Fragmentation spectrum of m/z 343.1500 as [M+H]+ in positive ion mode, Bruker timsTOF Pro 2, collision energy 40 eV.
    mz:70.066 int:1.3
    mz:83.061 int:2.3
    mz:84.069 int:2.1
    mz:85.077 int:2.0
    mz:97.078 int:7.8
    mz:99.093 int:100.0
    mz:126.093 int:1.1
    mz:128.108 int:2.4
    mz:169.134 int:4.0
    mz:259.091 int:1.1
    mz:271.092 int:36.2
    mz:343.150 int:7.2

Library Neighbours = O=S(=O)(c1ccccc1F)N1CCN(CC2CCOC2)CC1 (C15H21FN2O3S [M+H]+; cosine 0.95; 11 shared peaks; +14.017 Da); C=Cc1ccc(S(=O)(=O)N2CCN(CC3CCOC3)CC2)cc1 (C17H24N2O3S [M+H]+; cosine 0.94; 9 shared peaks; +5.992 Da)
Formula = C16H23FN2O3S
Fragments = 271.092 C12H16FN2O2S+; 169.134 C9H17N2O+; 99.093 C5H11N2+; 97.078 C5H9N2+
Smiles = c1c(C)cc(S(=O)(=O)N2CCN(CC3CCOC3)CC2)cc1F
